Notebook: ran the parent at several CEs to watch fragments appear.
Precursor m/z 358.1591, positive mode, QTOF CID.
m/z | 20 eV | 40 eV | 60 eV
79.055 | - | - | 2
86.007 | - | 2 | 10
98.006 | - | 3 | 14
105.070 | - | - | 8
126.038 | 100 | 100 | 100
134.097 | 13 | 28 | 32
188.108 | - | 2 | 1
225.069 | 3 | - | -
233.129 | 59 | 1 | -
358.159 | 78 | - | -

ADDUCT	[M+H]+
FORMULA	C19H23N3O2S
SMILES	Cc1cccc(N2CC(C(=O)NC(C)(C)c3nccs3)CC2=O)c1C
